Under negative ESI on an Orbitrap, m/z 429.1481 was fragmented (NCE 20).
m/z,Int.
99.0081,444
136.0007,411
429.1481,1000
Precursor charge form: [M-H]-
Neutral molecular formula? C22H26N2O5S
Write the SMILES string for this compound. COc1ccc(C(=O)N2CCc3cc(S(=O)(=O)NC4CCCC4)ccc32)c(OC)c1
